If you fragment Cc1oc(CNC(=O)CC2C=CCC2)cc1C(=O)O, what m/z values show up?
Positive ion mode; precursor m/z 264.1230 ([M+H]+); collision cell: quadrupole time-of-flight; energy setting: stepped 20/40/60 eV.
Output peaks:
139.039 100 C7H7O3+
121.029 45 C7H5O2+
126.092 15 C7H12NO+
79.018 6 C5H3O+
93.034 6 C6H5O+
138.092 3 C8H12NO+
